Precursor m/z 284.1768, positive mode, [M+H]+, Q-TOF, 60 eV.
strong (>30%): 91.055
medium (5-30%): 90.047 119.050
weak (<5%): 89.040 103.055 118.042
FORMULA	C17H21N3O
PRECURSOR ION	C17H22N3O+
SMILES	CC(C)C1CCN1C(=O)c1cccc(Cn2ccnc2)c1
